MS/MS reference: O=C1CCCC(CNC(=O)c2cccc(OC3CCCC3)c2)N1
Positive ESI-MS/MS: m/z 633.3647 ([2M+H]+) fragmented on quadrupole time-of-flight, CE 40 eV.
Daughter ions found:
msms <- data.frame(moz = c(189.091, 231.113, 249.123, 299.176, 317.186),
  height = c(25, 8, 8, 100, 67),
  ion = c("C12H13O2+", "C13H15N2O2+", "C13H17N2O3+", "C18H23N2O2+", "C18H25N2O3+"))
CCS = 249.3
